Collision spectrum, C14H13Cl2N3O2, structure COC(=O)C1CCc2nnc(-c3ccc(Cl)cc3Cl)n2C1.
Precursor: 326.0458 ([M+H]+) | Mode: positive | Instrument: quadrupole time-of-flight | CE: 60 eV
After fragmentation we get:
medium:
78.0341 95.0608 135.9955 152.0138 159.9720 164.0018 225.9953 [C9H6Cl2N3+] 227.0016 240.0094 [C10H8Cl2N3+] 264.0092 [C12H8Cl2N3+] 266.0257 [C12H10Cl2N3+]
strong:
171.9721
